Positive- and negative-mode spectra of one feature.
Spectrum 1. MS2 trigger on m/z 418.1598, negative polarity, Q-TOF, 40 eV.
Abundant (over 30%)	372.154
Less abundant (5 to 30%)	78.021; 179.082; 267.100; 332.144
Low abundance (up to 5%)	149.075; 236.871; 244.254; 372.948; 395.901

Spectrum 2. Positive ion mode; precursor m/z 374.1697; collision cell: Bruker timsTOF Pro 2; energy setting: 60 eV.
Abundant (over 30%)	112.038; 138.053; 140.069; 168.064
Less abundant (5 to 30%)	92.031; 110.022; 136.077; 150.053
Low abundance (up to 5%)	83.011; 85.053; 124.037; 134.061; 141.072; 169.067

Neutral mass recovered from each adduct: 373.1616 from 418.1598 as [M+HCOO]-; 373.1624 from 374.1697 as [M+H]+.
- So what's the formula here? C17H22F3N3O3
- Which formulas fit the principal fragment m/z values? from the [M+HCOO]- precursor, 372.154 C17H21F3N3O3-, 179.082 C9H11N2O2-
- Structure, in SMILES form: O=C(C1COCCN1CC(F)(F)F)N1CCN(c2ccc(O)cc2)CC1
